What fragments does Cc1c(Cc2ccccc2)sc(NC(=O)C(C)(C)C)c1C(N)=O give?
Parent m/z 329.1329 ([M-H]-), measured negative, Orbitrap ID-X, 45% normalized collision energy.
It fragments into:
STRONG (30-100%): m/z 41.998 [CNO-], 175.058, 202.069 [C12H12NS-], 228.048 [C13H10NOS-], 311.122 [C18H19N2OS-]
